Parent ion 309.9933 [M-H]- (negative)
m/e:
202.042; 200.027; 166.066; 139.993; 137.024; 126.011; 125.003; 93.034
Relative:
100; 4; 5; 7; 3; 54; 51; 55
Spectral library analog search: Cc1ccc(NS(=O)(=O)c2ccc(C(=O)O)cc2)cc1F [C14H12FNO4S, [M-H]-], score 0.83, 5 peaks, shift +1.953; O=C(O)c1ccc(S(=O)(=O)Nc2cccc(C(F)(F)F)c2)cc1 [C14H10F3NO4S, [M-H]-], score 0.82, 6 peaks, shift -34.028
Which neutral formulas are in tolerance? C13H7ClFNO5 (+2.9 ppm), C10H9F3NO3PS (+4.2 ppm), C13H10ClNO4S (-4.3 ppm); 35 CHNOPSFCl formulas within 5 ppm
Give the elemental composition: C13H10ClNO4S
Fragmentation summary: 126.011 C6H5ClN-; 93.034 C6H5O-
Total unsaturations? 9
Structure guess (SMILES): O=C(O)c1ccc(S(=O)(=O)Nc2ccc(Cl)cc2)cc1
Which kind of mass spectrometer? Orbitrap ID-X
Collision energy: NCE 60
